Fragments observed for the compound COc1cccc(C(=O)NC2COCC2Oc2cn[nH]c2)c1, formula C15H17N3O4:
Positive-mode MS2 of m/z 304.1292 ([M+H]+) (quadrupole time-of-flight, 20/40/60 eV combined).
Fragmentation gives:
tall (above 30% of base peak): 135.045 | medium (5-30%): 304.129 107.050 92.027 77.039 | short (below 5%): 204.107 204.101 125.059
